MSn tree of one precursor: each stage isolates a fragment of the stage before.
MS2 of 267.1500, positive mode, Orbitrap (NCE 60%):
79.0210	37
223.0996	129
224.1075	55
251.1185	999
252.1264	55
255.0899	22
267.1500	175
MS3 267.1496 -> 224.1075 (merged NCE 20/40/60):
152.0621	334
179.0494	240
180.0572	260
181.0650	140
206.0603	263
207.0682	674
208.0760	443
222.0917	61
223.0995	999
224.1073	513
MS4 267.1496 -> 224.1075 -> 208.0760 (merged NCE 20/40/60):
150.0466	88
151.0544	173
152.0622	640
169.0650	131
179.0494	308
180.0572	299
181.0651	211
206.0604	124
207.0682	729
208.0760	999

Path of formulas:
C17H19N2O+ -(C2H5N)-> C15H14NO+ -(CH4)-> C14H10NO+
{"adduct": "[M]+", "formula": "C17H19N2O+", "smiles": "CN(C)c1ccc2cc3ccc(=[N+](C)C)cc-3oc2c1", "name": "3,6-bis(dimethylamino)xanthylium"}
